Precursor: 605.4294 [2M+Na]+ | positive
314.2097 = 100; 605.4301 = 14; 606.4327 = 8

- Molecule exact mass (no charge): 291.2198
- Neutral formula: C18H29NO2
- What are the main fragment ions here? 314.2097 C18H29NNaO2+
- MS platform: Bruker timsTOF Pro 2
- Which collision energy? 20/40/60 eV combined
- CCS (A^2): 258.9
